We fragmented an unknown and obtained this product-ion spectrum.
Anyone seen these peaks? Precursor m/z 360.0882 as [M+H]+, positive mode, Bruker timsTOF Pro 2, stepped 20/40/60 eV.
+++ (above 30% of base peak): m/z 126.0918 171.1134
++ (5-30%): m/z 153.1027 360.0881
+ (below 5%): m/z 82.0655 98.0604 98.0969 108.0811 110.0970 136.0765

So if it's [M+H]+, the molecule itself is 360.0882 - 1.0073 = 359.0809 Da.
112 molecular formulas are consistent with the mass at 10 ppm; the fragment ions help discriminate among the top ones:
C10H16ClF2N5O5 +0.3 ppm, 100%
C11H14FN7O4S -0.8 ppm, 100%
C9H16F2N5O6P +0.8 ppm, 100%
C15H19Cl2N3O3 +1.6 ppm, 100%
C14H19ClN3O4P +2.1 ppm, 100%
Result: C15H19Cl2N3O3 (+1.6 ppm, RDBE 7). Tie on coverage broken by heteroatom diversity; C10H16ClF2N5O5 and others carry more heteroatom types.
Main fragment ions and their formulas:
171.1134 C8H15N2O2+, loss of C7H5Cl2NO
153.1027 C8H13N2O+, loss of C7H7Cl2NO2
126.0918 C7H12NO+, loss of C8H8Cl2N2O2
110.0970 C7H12N+, loss of C8H8Cl2N2O3
98.0969 C6H12N+, loss of C9H8Cl2N2O3
Here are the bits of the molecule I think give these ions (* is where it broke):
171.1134 *C(C)N1CCCC(O)(C(N)=O)C1
153.1027 *C(C)N1CCCC(*)(C(N)=O)C1
126.0918 *C(C)N1CCCC(*)(O)C1
Verdict: 1-{1-[(2,5-dichlorophenyl)carbamoyl]ethyl}-3-hydroxypiperidine-3-carboxamide, formula C15H19Cl2N3O3, SMILES CC(C(=O)Nc1cc(Cl)ccc1Cl)N1CCCC(O)(C(N)=O)C1.
Stereoisomers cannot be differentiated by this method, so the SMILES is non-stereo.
